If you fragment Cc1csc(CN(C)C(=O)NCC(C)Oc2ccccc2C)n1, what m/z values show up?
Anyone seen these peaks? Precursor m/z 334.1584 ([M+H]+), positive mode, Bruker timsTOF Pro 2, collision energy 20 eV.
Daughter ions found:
strong (>30%): 143.0644 [C6H11N2S+]
medium (5-30%): 100.0217 [C4H6NS+] 112.0220 [C5H6NS+] 145.0606
weak (<5%): 226.1015 [C10H16N3OS+]
